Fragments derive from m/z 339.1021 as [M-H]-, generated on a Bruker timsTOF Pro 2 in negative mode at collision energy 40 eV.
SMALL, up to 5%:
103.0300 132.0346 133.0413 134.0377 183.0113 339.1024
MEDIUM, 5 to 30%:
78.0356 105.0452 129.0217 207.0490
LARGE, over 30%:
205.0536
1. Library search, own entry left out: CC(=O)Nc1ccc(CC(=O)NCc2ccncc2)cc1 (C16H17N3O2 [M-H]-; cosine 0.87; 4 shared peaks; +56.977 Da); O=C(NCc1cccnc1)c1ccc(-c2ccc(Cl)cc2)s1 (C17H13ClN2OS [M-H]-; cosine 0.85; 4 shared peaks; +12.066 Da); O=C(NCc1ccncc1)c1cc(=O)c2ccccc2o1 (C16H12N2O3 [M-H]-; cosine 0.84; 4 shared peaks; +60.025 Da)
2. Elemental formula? C18H17ClN4O
3. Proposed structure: c1cc(-n2nc(C)c(Cl)c2C)ccc1C(=O)NCc1ccncc1
